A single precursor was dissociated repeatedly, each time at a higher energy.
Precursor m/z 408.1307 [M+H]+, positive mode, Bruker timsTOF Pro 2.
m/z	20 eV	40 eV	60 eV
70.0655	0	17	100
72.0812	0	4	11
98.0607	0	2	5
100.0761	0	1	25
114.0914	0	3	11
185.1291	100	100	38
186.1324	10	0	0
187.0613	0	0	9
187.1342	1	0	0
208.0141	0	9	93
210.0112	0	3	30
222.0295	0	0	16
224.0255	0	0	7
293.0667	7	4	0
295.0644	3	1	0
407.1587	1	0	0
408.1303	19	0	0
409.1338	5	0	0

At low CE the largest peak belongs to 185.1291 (C9H17N2O2+); by high CE, 70.0655 (C4H8N+) is largest.
Q: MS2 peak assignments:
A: 185.1291 C9H17N2O2+; 114.0914 C6H12NO+; 100.0761 C5H10NO+; 72.0812 C4H10N+; 70.0655 C4H8N+
Q: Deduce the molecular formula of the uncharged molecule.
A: C17H21ClF3N3O3
Q: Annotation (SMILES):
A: CC(C(=O)Nc1ccc(Cl)c(C(F)(F)F)c1)N(C)CC(=O)N1CCOCC1
